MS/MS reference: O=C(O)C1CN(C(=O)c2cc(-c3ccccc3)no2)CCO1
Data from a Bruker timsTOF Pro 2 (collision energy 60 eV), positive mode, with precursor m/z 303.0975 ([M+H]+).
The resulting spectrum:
- major (30-100%): 77.0391 [C6H5+] 116.0503 [C8H6N+]
- moderate (5-30%): 89.0388 144.0456 [C9H6NO+]
- minor (0-5%): 90.0479 132.0449
